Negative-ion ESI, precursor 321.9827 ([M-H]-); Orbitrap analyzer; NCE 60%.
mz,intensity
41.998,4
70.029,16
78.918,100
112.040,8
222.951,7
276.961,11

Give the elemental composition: C12H10BrN3O3. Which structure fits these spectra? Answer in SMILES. O=C1CCC(N2Cc3cc(Br)cnc3C2=O)C(=O)N1.
